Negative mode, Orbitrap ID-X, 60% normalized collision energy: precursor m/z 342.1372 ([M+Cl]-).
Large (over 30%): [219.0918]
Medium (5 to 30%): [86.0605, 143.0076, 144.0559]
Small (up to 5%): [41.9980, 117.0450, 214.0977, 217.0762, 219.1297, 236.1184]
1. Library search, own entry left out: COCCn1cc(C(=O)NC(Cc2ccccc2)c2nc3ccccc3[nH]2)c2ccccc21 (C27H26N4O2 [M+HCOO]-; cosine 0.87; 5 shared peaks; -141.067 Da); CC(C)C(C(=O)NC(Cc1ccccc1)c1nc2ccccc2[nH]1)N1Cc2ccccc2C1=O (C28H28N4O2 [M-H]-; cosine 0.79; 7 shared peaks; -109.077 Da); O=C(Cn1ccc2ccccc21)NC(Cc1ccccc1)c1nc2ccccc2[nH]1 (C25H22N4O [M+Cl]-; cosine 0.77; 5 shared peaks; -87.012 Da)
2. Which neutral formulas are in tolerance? C11H25N5O3S (0.0 ppm), C14H21F4N3 (+2.1 ppm), C19H21N3O (-2.2 ppm), C12H18FN9 (+2.9 ppm); 8 CHNOPSFCl formulas within 5 ppm
3. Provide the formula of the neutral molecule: C19H21N3O
4. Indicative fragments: 41.9980 = cyanate
5. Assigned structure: CC(C)C(=O)NC(Cc1ccccc1)c1nc2ccccc2[nH]1
